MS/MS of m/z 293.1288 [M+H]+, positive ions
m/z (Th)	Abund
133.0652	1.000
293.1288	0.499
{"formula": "C18H16N2O2", "smiles": "O=c1[nH]c(CCc2ccc3c(c2)CCO3)nc2ccccc12", "name": "2-[2-(2,3-dihydro-1-benzofuran-5-yl)ethyl]-3,4-dihydroquinazolin-4-one", "instrument": "Bruker timsTOF Pro 2", "collision_energy": "20 eV", "ccs": "166.1"}
